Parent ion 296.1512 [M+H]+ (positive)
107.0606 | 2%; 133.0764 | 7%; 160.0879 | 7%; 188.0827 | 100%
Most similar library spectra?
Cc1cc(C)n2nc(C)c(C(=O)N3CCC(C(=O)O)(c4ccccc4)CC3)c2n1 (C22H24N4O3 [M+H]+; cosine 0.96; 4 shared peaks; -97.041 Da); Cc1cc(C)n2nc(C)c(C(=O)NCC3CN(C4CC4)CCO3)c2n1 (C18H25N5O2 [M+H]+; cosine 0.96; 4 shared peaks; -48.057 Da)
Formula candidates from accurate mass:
C16H17N5O (+2.1 ppm), C14H22N3O2P (-3.5 ppm), C12H25NO5S (-4.8 ppm), C10H19F2N5O3 (-5.7 ppm); 20 CHNOPSFCl formulas within 10 ppm
What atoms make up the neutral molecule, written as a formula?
C16H17N5O
Note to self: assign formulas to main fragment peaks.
188.0827 C10H10N3O+, 160.0879 C9H10N3+
Substructures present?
amide; pyridine; pyrazole; pyrimidine
Proposed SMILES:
Cc1ccc(NC(=O)c2c(C)nn3c(C)cc(C)nc23)nc1
Instrument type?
Bruker timsTOF Pro 2
CE:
40 eV
CCS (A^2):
168.0
